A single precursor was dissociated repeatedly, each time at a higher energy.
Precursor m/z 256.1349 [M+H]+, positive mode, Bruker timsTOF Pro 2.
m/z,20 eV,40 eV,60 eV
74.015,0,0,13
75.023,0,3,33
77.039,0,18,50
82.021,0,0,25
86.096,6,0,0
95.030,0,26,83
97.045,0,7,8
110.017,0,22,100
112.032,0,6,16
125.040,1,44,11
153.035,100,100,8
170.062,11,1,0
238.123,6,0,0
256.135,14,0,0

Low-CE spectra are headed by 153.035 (C8H6FO2+); high-CE spectra are headed by 110.017 (C6H3FO+).
- Provide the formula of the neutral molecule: C13H18FNO3
- Write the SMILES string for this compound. C(C)(C)C(CO)NC(=O)c1cccc(OC)c1F
- Assigned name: 2-fluoro-N-[(2S)-1-hydroxy-3-methylbutan-2-yl]-3-methoxybenzamide
